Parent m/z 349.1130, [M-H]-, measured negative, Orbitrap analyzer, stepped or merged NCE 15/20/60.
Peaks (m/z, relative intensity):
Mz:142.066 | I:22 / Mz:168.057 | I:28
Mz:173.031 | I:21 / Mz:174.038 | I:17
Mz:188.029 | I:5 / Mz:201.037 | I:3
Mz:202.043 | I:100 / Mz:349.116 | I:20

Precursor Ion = C19H17N4OS-
Fragments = 188.029 C9H6N3S-; 174.038 C10H8NS-; 142.066 C10H8N-
Formula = C19H18N4OS
Smiles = Cc1ccc(CNC(=O)CSc2ccc(-c3ccncc3)nn2)cc1
